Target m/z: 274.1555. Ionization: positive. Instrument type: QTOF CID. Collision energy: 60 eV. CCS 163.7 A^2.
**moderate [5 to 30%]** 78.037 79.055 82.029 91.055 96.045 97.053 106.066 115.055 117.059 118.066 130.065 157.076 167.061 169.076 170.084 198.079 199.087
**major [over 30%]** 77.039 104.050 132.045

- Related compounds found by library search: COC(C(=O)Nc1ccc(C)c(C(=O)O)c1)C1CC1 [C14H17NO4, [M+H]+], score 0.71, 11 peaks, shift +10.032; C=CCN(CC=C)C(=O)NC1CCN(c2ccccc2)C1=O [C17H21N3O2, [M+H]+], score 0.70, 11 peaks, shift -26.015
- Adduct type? [M+H]+
- Predicted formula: C15H19N3O2
- Major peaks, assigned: 132.045 C8H6NO+; 104.050 C7H6N+; 77.039 C6H5+
- Name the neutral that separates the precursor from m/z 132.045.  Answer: C7H14N2O
- What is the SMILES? n1oc(C)cc1CC(=O)Nc1cccc(CNCC)c1
- What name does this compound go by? N-{3-[(ethylamino)methyl]phenyl}-2-(5-methyl-1,2-oxazol-3-yl)acetamide
